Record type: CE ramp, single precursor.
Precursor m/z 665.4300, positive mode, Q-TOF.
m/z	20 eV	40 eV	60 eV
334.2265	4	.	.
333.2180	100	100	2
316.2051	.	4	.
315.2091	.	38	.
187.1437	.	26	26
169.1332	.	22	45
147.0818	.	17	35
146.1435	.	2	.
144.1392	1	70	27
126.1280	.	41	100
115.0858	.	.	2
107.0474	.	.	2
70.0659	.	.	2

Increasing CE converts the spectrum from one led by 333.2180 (C19H29N2O3+) to one led by 126.1280 (C8H16N+).
What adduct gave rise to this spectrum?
[2M+H]+
Which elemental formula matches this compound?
C19H28N2O3
Output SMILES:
c1(OC)cccc2c1CCC2NC(=O)N1CC(C)(C)OC(C)(C)C1
